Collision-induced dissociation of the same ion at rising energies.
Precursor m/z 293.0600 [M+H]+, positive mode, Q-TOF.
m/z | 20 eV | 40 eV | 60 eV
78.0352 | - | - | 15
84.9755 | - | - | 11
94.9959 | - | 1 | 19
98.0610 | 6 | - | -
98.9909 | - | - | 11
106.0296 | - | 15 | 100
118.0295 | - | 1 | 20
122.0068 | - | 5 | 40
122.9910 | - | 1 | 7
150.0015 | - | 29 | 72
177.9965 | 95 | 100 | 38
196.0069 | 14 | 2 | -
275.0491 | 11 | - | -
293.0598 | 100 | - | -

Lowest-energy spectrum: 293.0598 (C13H13N2O4S+) on top. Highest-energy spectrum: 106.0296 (C6H4NO+) on top.
- What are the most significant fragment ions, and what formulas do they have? 275.0491 C13H11N2O3S+; 196.0069 C8H6NO3S+; 177.9965 C8H4NO2S+; 150.0015 C7H4NOS+; 122.0068 C6H4NS+; 106.0296 C6H4NO+; 78.0352 C5H4N+
- Neutral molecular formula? C13H12N2O4S
- Deduced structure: O=C(O)C1CCN(C(=O)c2csc(-c3ccoc3)n2)C1
